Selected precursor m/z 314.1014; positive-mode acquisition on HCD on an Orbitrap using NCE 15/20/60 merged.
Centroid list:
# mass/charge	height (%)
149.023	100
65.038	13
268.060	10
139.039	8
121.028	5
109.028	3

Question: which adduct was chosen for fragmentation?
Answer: [M+H]+
Question: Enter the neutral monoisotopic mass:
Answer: 313.0950
Question: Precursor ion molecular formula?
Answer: C17H16NO5+
Question: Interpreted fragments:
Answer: 268.060 C15H10NO4+; 149.023 C8H5O3+; 121.028 C7H5O2+; 109.028 C6H5O2+; 65.038 C5H5+
Question: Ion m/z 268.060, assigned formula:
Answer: C15H10NO4+
Question: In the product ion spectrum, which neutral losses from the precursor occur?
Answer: C2H6O (ethanol) to 268.060
Question: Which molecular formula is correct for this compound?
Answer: C17H15NO5
Question: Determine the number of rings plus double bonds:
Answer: 11
Question: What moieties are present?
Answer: ester; amide; benzene ring
Question: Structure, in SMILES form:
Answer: CCOC(=O)c1ccccc1NC(=O)c1ccc2c(c1)OCO2
